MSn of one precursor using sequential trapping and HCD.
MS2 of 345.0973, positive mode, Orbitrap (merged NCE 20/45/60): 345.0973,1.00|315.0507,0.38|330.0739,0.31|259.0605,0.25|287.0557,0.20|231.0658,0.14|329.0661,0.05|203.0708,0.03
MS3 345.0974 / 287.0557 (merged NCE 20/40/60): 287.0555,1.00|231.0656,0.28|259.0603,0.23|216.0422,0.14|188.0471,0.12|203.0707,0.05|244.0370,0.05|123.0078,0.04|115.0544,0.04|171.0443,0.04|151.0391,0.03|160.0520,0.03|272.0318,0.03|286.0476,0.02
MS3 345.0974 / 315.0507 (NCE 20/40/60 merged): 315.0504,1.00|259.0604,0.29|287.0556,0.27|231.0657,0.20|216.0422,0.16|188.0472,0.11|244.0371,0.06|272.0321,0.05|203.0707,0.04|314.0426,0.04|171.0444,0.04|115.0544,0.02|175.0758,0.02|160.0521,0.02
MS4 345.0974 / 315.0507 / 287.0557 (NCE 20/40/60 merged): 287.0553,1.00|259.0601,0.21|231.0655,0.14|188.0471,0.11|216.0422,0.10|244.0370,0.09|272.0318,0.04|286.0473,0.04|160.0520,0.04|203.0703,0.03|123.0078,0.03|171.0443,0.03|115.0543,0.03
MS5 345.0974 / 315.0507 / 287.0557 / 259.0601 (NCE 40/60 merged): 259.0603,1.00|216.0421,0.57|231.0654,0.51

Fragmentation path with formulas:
C18H17O7+, minus C3H6O gives C15H11O6+
C18H17O7+, minus C2H6 gives C16H11O7+, minus CO gives C15H11O6+, minus CO gives C14H11O5+
Adduct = [M+H]+
Formula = C18H16O7
Class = O-methylated flavonoids
Np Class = Shikimates and Phenylpropanoids / Flavonoids / Flavonols
Smiles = COc1cc(O)c2c(=O)c(OC)c(-c3ccc(O)c(OC)c3)oc2c1
Name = Pachypodol
Reported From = Pogostemon cablin, Physalis coztomatl and others
